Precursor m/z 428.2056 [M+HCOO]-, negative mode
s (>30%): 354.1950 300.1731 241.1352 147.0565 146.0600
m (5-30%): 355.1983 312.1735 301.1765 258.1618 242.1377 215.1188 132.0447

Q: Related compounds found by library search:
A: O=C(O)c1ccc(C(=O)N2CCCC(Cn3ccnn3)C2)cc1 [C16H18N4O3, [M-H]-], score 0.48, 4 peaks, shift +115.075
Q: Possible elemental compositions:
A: C19H25N7O2 (+1.1 ppm), C13H31Cl2N9 (-1.4 ppm), C15H31ClFN5O3 (-6.7 ppm); 50 CHNOPSFCl formulas within 10 ppm
Q: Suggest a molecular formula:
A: C19H25N7O2
Q: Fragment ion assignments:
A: 312.1735 C18H22N3O2-; 300.1731 C17H22N3O2-; 258.1618 C15H20N3O-; 241.1352 C15H17N2O-; 215.1188 C13H15N2O-; 147.0565 C8H7N2O-; 146.0600 C9H8NO-; 132.0447 C8H6NO-
Q: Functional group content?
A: amide, benzene ring, piperidine
Q: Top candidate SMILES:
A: Cc1ccc2oc(N3CCC(C(C)NC(=O)CCn4cnnn4)CC3)nc2c1
Q: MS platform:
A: Bruker timsTOF Pro 2
Q: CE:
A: 40 eV
Q: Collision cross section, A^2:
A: 212.2
